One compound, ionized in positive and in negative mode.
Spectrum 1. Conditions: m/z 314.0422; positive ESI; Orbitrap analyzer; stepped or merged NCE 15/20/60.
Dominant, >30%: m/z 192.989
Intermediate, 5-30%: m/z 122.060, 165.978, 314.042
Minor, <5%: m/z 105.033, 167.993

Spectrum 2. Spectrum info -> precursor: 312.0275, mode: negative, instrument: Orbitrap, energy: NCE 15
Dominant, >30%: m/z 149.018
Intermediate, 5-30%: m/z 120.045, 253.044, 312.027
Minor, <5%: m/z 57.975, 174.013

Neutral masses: 313.0349 from 314.0422 as [M+H]+, 313.0348 from 312.0275 as [M-H]-.
Top-ranked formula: C15H11N3OS2
Formula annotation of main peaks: from the [M+H]+ precursor, 192.989 C8H5N2S2+; 122.060 C7H8NO+; 105.033 C7H5O+
Compound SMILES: O=C(NC(=S)Nc1nc2ccccc2s1)c1ccccc1
